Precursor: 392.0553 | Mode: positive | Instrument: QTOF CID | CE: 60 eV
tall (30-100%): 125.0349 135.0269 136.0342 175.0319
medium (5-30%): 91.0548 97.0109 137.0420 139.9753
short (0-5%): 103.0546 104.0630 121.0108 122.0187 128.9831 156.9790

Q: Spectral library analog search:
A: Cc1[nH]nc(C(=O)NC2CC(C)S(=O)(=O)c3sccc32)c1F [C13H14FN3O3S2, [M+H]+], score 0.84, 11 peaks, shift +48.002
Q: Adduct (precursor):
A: [M+H]+
Q: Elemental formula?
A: C14H15F2N3O4S2
Q: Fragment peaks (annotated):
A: 135.0269 C8H7S+, 125.0349 C5H5N2O2+, 97.0109 C5H5S+
Q: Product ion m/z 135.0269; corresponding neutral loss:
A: C6H9F2N3O4S
Q: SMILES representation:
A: N(C(=O)c1cc(OC(F)F)n(C)n1)C1CC(C)S(=O)(=O)c2sccc21
